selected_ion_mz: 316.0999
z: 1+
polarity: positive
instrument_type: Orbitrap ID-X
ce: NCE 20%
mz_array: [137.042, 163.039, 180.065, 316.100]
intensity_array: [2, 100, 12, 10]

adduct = [M+H]+
candidate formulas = C17H17NO3S (-0.9 ppm), C10H23ClN3O2PS (-3.5 ppm), C17H15ClFN3 (-3.9 ppm); 24 CHNOPSFCl formulas within 5 ppm
formula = C17H17NO3S
precursor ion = C17H18NO3S+
fragments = 180.065 C9H10NO3+; 163.039 C9H7O3+
smiles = O=C(NCC1(c2ccsc2)CC1)c1cccc2c1OCCO2
